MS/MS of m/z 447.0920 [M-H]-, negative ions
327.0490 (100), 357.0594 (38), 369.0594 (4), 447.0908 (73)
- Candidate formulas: C11H26ClN8O3PS2 (-0.6 ppm), C17H19ClF6N2O3 (+1.0 ppm), C15H25ClO13 (+2.0 ppm), C21H20O11 (-2.9 ppm); 173 CHNOPSFCl formulas within 5 ppm
- what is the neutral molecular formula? C21H20O11
- For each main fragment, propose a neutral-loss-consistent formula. 369.0594 C19H13O8-; 357.0594 C18H13O8-; 327.0490 C17H11O7-
- Compound: Orientin
- Translate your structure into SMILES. c1(C2OC(CO)C(O)C(O)C2O)c(O)cc(O)c2c(=O)cc(-c3ccc(O)c(O)c3)oc12
- Anyone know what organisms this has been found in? Passiflora incarnata, Vitex polygama and others
- Instrument: Orbitrap ID-X
- Which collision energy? 20% (normalized)
